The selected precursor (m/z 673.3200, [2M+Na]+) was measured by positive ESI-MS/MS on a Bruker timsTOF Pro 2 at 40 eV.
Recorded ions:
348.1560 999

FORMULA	C16H19N7O
